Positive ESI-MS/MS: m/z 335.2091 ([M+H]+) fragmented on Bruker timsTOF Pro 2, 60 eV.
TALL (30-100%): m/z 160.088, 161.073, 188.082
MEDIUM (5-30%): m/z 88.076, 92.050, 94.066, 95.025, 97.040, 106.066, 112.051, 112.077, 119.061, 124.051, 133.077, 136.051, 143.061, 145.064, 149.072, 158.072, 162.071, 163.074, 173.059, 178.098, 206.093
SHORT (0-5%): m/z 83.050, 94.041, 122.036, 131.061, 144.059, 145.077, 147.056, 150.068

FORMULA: C17H26N4O3
SMILES: CC(C)Oc1nccnc1N1CC(C)C(C(=O)N2CCOCC2)C1
